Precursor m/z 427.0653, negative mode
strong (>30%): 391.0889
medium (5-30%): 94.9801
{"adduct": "[M+Cl]-", "neutral_mass": "392.0961", "candidate_formulas": "C19H21ClN2O3S (-0.6 ppm), C27H17ClO (-2.3 ppm), C13H21F4N2O3PS (+3.2 ppm); 92 CHNOPSFCl formulas within 5 ppm", "formula": "C19H21ClN2O3S", "neutral_losses": "ClH (hydrogen chloride) to 391.0889", "groups": "lactam; sulfonamide; benzene ring; aryl chloride", "smiles": "Cc1ccc(S(=O)(=O)NCC2CC(=O)N(c3ccc(Cl)cc3)C2)c(C)c1", "instrument": "Orbitrap ID-X", "collision_energy": "NCE 15"}
